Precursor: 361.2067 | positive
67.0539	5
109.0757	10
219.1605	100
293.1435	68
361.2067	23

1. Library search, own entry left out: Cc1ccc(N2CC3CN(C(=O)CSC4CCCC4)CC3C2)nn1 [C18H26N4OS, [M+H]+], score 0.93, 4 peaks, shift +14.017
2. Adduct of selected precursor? [M+H]+
3. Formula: C19H28N4OS
4. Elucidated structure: Cc1ncnc(N2CC3CN(C(=O)CSC4CCCC4)CC3C2)c1C
5. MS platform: Orbitrap ID-X
6. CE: 45% (normalized)
